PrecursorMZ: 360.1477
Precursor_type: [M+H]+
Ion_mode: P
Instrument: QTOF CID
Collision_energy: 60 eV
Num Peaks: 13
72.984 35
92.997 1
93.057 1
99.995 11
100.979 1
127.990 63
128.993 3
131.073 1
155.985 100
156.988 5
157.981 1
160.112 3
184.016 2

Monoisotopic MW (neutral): 359.1401
Looking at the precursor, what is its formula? C19H23ClN3O2+
Give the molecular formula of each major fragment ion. 160.112 C11H14N+; 155.985 C6H3ClNO2+; 127.990 C5H3ClNO+; 99.995 C4H3ClN+
Interpret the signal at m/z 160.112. C11H14N+
Precursor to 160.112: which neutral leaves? C8H9ClN2O2
Which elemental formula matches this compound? C19H22ClN3O2
Equivalents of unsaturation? 10
Present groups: amide; pyridine; piperidine; aryl chloride
Please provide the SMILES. CCOc1ncc(C(=O)N2CCC(Cc3ccccn3)CC2)cc1Cl
